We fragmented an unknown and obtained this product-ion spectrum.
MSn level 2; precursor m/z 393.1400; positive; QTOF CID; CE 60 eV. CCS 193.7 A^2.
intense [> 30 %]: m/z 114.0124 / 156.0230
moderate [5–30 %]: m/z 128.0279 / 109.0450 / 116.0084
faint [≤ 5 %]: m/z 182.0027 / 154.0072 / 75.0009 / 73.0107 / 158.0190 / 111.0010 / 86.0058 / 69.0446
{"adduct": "[M+H]+", "formula": "C18H21FN4O3S", "smiles": "COC(=O)CCc1nnc(NC(=O)NC2(c3ccc(F)cc3)CCCC2)s1"}
